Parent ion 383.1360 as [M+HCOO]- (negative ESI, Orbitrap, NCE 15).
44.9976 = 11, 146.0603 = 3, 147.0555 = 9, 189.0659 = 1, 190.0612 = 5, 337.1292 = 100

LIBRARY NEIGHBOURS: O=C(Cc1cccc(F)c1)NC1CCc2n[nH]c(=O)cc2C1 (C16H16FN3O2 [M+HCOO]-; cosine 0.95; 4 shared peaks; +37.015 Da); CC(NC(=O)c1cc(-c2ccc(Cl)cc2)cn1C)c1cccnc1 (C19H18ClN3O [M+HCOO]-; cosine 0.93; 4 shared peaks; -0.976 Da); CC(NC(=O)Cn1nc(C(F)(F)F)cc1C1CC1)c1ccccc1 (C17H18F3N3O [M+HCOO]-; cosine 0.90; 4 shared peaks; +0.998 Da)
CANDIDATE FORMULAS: C18H18N4O3 (-0.3 ppm), C10H22N6O5S (+1.7 ppm), C12H23ClF4N2O2 (-1.8 ppm), C12H24Cl2N6O (-3.2 ppm); 27 CHNOPSFCl formulas within 5 ppm
FORMULA: C18H18N4O3
FRAGMENTS: 337.1292 C18H17N4O3-
SMILES: c1cn2ncc(C(=O)NC(Cc3ccccc3)C(N)=O)c2cc1OC
